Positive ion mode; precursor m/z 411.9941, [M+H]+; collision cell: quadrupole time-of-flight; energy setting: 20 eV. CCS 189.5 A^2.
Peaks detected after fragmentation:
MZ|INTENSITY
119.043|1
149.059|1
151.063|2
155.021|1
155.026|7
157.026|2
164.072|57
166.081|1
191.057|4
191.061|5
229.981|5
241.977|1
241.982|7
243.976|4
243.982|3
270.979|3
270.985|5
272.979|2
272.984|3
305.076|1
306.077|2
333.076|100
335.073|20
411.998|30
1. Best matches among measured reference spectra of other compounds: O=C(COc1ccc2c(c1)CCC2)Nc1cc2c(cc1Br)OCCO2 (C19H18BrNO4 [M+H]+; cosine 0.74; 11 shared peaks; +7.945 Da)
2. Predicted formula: C17H15BrClNO4
3. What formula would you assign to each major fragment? 333.076 C17H16ClNO4+; 241.982 C9H9BrNO2+; 229.981 C8H9BrNO2+; 191.057 C10H9NO3+; 164.072 C9H10NO2+; 155.026 C8H8ClO+
4. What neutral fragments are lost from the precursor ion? Br (a bromine radical) to 333.076
5. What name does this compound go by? N-(7-bromo-2,3-dihydro-1,4-benzodioxin-6-yl)-2-(4-chloro-3-methylphenoxy)acetamide
6. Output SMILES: Cc1cc(OCC(=O)Nc2cc3c(cc2Br)OCCO3)ccc1Cl
